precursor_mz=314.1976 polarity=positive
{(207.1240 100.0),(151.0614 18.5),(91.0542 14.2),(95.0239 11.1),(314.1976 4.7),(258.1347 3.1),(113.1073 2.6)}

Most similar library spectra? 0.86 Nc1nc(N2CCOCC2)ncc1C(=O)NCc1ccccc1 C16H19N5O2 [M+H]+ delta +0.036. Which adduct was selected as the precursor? [M+H]+. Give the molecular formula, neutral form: C17H23N5O. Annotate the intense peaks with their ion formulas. 258.1347 C13H16N5O+; 207.1240 C10H15N4O+; 151.0614 C6H7N4O+; 91.0542 C7H7+. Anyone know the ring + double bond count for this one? 9. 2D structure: CCCCN(C)c1ncc(C(=O)NCc2ccccc2)c(N)n1. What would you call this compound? 4-AMINO-N-BENZYL-2-[BUTYL(METHYL)AMINO]PYRIMIDINE-5-CARBOXAMIDE. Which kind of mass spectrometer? Orbitrap ID-X. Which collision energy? NCE 45.
